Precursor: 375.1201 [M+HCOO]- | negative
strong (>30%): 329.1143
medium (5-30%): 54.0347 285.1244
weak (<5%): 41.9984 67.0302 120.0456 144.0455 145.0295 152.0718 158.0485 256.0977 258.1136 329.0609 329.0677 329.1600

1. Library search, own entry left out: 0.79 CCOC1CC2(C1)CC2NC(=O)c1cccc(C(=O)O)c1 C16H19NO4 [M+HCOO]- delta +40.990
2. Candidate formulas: C23H16F2 (-0.3 ppm), C17H18N2O5 (+1.0 ppm), C15H20F2N2O2S (+1.6 ppm), C20H23ClS (+3.0 ppm); 32 CHNOPSFCl formulas within 5 ppm
3. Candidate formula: C17H18N2O5
4. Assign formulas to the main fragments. 329.1143 C17H17N2O5-; 285.1244 C16H17N2O3-; 152.0718 C8H10NO2-; 54.0347 C3H4N-; 41.9984 CNO-
5. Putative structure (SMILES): Cc1cc(C2(NC(=O)c3cccc(C(=O)O)c3)CCOCC2)on1
6. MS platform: Orbitrap ID-X, MSn scans merged into one pseudo-MS2
7. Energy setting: NCE 15/20/40/60 merged
